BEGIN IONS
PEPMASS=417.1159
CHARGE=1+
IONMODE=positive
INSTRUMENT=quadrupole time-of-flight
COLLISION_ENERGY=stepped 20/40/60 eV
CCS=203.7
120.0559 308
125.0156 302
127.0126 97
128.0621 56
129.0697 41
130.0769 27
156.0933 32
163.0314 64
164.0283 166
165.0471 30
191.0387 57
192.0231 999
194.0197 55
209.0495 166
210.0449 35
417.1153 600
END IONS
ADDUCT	[M+H]+
NEUTRAL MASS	416.1074
PRECURSOR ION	C20H22ClN4O2S+
FRAGMENTS	209.0495 C8H9N4OS+; 192.0231 C8H6N3OS+; 125.0156 C7H6Cl+
DIAGNOSTIC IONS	125.0156 = chlorobenzyl
FORMULA	C20H21ClN4O2S
RDBE	12
GROUPS	amide, benzene ring, pyrazole, thiazole, aryl chloride
SMILES	Cn1cc(-c2nc(C(=O)NCC3(c4ccc(Cl)cc4)CCOCC3)cs2)cn1
NAME	N-{[4-(4-chlorophenyl)oxan-4-yl]methyl}-2-(1-methyl-1H-pyrazol-4-yl)-1,3-thiazole-4-carboxamide
